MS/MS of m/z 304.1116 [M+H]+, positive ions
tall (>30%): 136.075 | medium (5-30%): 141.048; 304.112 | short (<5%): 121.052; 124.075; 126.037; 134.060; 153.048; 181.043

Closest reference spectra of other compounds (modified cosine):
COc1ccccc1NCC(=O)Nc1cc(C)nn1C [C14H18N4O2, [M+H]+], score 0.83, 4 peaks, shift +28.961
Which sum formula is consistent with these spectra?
C15H17N3O2S
Give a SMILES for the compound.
COc1ccccc1NCC(=O)NN=Cc1sccc1C
Instrument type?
Orbitrap ID-X
Collision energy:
20% (normalized)
